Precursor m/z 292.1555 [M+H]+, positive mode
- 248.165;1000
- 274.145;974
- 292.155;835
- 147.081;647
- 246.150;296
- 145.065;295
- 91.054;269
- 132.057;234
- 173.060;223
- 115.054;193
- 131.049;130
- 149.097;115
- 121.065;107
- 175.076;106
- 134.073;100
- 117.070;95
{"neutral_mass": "291.1471", "candidate_formulas": "C9H18F5N5 (0.0 ppm), C14H26FNS2 (-2.9 ppm), C16H21NO4 (+4.0 ppm), C11H22ClN5O2 (+6.9 ppm); 17 CHNOPSFCl formulas within 10 ppm", "formula": "C16H21NO4", "precursor_ion": "C16H22NO4+", "name": "1-butyl-2-(4-methoxyphenyl)-5-oxopyrrolidine-3-carboxylic acid", "smiles": "c1(C2C(C(=O)O)CC(=O)N2CCCC)ccc(OC)cc1", "instrument": "Bruker timsTOF Pro 2", "collision_energy": "stepped 20/40/60 eV"}
